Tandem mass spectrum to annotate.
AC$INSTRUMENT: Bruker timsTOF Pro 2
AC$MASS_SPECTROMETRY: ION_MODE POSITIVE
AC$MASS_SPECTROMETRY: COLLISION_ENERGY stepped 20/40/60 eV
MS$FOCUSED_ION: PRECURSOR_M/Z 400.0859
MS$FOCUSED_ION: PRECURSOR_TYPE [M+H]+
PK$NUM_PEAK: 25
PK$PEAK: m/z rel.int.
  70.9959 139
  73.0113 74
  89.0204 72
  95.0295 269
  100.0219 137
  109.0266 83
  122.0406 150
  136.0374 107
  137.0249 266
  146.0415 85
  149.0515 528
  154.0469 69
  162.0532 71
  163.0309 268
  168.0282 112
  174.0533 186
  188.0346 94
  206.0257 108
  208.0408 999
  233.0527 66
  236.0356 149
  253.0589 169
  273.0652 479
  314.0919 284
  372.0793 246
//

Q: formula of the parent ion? C16H14F4N5OS+
What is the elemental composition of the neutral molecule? C16H13F4N5OS
Identify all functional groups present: tertiary amine, benzene ring, pyrrolidine, trifluoromethyl, aryl fluoride
What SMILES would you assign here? Fc1cccc(-c2noc(C3(C(F)(F)F)CCN(Cc4cnns4)C3)n2)c1
